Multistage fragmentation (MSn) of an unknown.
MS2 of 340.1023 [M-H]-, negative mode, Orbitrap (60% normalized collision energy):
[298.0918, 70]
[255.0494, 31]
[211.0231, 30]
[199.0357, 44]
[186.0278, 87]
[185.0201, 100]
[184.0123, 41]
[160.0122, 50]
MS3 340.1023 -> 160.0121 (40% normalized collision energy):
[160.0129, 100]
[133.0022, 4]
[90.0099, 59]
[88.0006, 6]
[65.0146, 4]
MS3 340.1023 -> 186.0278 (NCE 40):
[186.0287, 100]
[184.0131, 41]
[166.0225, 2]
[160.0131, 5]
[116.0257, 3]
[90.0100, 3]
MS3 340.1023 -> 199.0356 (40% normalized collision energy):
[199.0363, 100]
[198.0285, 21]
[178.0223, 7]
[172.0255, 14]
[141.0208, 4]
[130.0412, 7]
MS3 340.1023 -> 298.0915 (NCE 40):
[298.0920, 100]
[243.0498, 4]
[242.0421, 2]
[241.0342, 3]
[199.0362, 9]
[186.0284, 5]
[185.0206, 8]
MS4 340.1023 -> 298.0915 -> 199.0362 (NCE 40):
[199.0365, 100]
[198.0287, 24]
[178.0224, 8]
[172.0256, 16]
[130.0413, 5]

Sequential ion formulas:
C14H13F3N5O2- -(C7H10N2O2)-> C7H3F3N3-
C14H13F3N5O2- -(C2H2O)-> C12H11F3N5O-
Formula: C14H14F3N5O2
Smiles: CC(=O)N1CCN(C(=O)c2cncc3[nH]c(C(F)(F)F)nc23)CC1
